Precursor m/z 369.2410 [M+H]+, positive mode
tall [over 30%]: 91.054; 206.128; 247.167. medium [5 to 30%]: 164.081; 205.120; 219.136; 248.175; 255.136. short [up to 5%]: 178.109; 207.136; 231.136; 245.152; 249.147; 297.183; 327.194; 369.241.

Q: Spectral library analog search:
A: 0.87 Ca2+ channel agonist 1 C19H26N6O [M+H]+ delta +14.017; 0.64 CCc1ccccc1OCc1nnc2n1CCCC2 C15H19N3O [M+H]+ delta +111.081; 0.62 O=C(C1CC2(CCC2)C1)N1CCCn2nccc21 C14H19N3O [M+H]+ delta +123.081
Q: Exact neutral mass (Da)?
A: 368.2325
Q: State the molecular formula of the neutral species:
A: C20H28N6O
Q: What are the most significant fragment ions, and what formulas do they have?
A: 247.167 C12H19N6+, 219.136 C10H15N6+, 91.054 C7H7+
Q: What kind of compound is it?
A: Organoheterocyclic compounds > Imidazopyrimidines > Purines and purine derivatives
Q: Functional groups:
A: alcohol, benzene ring, imidazole, pyrimidine
Q: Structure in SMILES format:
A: CCC(CO)Nc1nc(N(C)Cc2ccccc2)c2ncn(C(C)C)c2n1
Q: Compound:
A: Aftin-4
Q: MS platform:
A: Orbitrap ID-X
Q: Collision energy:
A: NCE 45
